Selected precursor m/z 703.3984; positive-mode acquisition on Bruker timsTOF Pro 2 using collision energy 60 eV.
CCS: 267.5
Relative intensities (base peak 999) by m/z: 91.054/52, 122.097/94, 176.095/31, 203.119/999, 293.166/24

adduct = [2M+H]+
formula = C21H25N3O2
diagnostic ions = 91.054 = benzyl/tropylium
rdbe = 11
smiles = CC(Nc1ccc(N2CCCC2=O)cc1)C(=O)N(C)Cc1ccccc1
name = N-benzyl-N-methyl-2-{[4-(2-oxopyrrolidin-1-yl)phenyl]amino}propanamide
